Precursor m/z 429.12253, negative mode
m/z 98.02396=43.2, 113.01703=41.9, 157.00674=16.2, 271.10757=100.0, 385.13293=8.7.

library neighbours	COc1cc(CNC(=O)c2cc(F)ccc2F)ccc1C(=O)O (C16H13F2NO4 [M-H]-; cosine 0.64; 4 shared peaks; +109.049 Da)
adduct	[M-H]-
formula	C20H22N4O5S
groups	carboxylic acid, amide, methoxy, benzene ring, indole, thiazole
name	EiM08-26631
smiles	COc1ccc2[nH]cc(CCNC(=O)c3sc(NC(=O)CCC(=O)O)nc3C)c2c1
instrument	Orbitrap ID-X
collision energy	15% (normalized)
